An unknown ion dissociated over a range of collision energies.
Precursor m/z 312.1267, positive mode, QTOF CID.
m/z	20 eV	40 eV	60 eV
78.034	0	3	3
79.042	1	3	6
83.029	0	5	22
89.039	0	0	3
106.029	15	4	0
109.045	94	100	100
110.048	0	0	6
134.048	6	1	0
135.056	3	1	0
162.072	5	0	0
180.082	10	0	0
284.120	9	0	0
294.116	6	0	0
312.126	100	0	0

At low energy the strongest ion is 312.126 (C16H15FN5O+), but at high energy 109.045 (C7H6F+) outgrows it.
Determine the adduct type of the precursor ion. [M+H]+. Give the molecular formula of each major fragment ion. 109.045 C7H6F+, 106.029 C6H4NO+. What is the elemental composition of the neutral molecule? C16H14FN5O. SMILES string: n1(Cc2ccccc2F)nnc(NC(=O)c2cccnc2)c1C.
